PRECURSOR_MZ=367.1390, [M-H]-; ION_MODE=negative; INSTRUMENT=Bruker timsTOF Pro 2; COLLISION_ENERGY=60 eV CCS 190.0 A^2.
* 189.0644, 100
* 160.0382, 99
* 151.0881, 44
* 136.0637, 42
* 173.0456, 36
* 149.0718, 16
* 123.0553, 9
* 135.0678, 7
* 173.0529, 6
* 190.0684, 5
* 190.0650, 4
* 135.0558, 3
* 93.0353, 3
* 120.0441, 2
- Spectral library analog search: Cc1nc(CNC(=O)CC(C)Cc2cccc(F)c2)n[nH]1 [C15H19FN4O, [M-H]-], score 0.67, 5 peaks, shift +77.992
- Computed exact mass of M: 368.1460
- What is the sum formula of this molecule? C17H19F3N4O2
- Precursor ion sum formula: C17H18F3N4O2-
- Structural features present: amide, primary amine, benzene ring, trifluoromethyl
- Elucidated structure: CCc1n[nH]c(=O)c(C(=O)Nc2cc(CN)cc(C(F)(F)F)c2)c1CC
